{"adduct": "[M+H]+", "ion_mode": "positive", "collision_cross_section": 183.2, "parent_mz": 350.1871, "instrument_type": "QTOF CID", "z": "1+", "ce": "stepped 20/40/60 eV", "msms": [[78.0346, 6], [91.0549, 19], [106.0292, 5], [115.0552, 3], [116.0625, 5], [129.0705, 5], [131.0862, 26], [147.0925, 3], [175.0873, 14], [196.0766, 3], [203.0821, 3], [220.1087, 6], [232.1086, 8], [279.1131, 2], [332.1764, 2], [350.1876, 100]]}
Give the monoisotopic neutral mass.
349.1790
m/z 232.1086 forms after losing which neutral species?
C9H10
Notable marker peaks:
91.0549 = benzyl/tropylium
Identify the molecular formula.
C21H23N3O2
Unsaturation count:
12
Deduced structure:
O=C(c1cccc(C(=O)N2CCCC2c2ccccc2)n1)N1CCCC1
